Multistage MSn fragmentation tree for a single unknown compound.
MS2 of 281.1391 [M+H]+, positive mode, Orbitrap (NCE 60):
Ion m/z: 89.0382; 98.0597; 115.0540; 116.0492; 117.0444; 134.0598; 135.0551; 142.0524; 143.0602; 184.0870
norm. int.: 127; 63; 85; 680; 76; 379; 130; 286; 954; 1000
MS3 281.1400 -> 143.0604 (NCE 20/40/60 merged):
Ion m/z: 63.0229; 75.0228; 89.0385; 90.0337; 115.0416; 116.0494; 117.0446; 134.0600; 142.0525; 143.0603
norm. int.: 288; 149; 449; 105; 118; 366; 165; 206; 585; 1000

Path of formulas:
C16H17N4O+ -(C7H10N2O)-> C9H7N2+
- Assigned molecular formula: C16H16N4O
- Best-matching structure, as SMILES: CCc1cc(Oc2ccc(-n3cccn3)cc2)nc(C)n1
